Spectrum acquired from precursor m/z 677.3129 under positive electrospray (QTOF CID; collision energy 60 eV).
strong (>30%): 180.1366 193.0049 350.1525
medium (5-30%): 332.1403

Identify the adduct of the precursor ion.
[2M+Na]+
Molecular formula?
C15H25N3O3S
Structural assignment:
COCc1csc(NC(=O)N(C)CC2(O)CCCCCC2)n1
What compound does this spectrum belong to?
1-[(1-hydroxycycloheptyl)methyl]-3-[4-(methoxymethyl)-1,3-thiazol-2-yl]-1-methylurea
